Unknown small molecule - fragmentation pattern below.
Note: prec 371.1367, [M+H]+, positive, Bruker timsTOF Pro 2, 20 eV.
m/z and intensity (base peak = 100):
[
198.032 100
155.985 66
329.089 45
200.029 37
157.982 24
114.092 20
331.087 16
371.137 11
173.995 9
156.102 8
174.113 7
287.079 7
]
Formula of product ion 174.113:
C8H16NO3+
Losses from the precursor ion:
C3H6 (propene) to 329.089
Top-ranked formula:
C17H23ClN2O5
How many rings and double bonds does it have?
7
Structure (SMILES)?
CC(C)Oc1ncc(C(=O)N(CCC(=O)O)C2CCOCC2)cc1Cl
